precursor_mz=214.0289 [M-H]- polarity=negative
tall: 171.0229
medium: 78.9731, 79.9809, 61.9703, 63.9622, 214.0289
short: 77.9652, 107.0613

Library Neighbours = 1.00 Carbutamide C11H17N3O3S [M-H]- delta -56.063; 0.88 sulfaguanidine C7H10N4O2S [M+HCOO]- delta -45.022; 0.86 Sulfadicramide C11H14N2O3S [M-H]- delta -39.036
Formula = C7H9N3O3S
Precursor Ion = C7H8N3O3S-
Fragments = 171.0229 C6H7N2O2S-, 79.9809 H2NO2S-, 78.9731 HNO2S-
Class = Benzenesulfonamides
Smiles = NC(=O)NS(=O)(=O)c1ccc(N)cc1
Name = Sulfacarbamide
Instrument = Orbitrap ID-X, MSn scans merged into one pseudo-MS2
Collision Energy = merged NCE 20/30/40/60
